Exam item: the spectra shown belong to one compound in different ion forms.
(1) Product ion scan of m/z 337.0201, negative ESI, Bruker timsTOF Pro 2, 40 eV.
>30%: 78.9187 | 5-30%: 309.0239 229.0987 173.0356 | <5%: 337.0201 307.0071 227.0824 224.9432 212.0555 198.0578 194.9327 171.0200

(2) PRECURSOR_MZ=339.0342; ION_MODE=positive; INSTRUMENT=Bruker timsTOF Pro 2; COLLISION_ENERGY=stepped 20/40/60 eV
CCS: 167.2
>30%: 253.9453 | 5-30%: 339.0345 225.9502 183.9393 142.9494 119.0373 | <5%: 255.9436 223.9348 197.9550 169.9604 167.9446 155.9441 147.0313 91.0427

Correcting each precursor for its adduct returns 338.0274 from 337.0201 as [M-H]-, 338.0269 from 339.0342 as [M+H]+.
FORMULA	C14H15BrN2O3
FRAGMENTS	from the [M+H]+ precursor, 253.9453 C9H5BrNO3+; 225.9502 C8H5BrNO2+; 183.9393 C6H3BrNO+; 142.9494 C5H4Br+; 119.0373 C7H5NO+
SMILES	C=C(C)CN(C)C(=O)c1cc2c(cc1Br)NC(=O)CO2
NAME	6-bromo-N-methyl-N-(2-methylprop-2-en-1-yl)-3-oxo-3,4-dihydro-2H-1,4-benzoxazine-7-carboxamide
